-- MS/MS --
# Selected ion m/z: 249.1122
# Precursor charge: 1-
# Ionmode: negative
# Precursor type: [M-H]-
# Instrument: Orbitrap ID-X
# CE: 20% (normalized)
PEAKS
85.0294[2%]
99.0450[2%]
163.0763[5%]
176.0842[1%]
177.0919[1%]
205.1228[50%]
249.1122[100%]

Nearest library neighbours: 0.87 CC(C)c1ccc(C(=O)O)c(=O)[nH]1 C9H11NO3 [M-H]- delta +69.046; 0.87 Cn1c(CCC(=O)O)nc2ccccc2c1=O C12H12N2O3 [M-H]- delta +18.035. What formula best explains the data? C14H18O4. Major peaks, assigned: 205.1228 C13H17O2-, 163.0763 C10H11O2-. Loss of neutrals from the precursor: CO2 (carbon dioxide) to 205.1228. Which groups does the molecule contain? carboxylic acid; phenol; benzene ring. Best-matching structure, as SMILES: Cc1c(C)c2c(c(C)c1O)CCC(C)(C(=O)O)O2. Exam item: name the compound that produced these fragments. Trolox.
